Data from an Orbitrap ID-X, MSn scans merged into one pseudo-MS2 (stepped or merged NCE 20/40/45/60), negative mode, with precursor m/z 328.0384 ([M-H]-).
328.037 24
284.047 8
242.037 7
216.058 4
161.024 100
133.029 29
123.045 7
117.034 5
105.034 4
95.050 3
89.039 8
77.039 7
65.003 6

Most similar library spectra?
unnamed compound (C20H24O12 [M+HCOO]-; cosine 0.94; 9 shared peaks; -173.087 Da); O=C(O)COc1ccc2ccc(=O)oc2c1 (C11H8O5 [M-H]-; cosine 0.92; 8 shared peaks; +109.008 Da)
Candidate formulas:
C17H12ClNO4 (+0.6 ppm), C13H13FNO6P (-2.4 ppm), C11H13ClN5O3P (+3.7 ppm), C18H13ClFNS (+4.7 ppm); 40 CHNOPSFCl formulas within 5 ppm
Formula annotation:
C17H12ClNO4
Deduced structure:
Cc1ccc(Cl)cc1NC(=O)c1cc2ccc(O)cc2oc1=O
Common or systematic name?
N-(5-chloro-2-methylphenyl)-7-hydroxy-2-oxo-2H-chromene-3-carboxamide
